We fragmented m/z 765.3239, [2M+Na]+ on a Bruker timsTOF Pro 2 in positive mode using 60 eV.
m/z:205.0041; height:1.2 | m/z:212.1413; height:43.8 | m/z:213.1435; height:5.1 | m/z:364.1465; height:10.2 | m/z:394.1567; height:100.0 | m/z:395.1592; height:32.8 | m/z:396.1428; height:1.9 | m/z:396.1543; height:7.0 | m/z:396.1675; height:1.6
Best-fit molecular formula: C20H25N3O2S
Annotation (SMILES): Cc1cccc(C2CCCCCN2C(=O)Nc2nc3c(s2)COCC3)c1
